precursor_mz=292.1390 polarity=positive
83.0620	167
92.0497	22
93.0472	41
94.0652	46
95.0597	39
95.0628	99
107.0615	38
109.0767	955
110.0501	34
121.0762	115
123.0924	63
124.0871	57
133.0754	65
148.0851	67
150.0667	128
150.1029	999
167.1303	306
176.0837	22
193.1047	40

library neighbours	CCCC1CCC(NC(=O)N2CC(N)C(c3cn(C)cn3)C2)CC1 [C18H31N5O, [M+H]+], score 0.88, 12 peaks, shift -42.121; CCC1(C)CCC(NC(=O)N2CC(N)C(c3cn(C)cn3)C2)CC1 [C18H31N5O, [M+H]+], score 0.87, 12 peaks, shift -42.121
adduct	[M+H]+
candidate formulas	C10H21ClF3N3O (-2.8 ppm), C13H25NO2S2 (-3.3 ppm), C11H16F3N5O (+3.5 ppm), C8H20F3N5OS (-8.0 ppm); 17 CHNOPSFCl formulas within 10 ppm
formula	C11H16F3N5O
groups	primary amine, urea, pyrrolidine, imidazole, trifluoromethyl
smiles	Cn1cnc(C2CN(C(=O)NCC(F)(F)F)CC2N)c1
instrument	Bruker timsTOF Pro 2
collision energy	40 eV
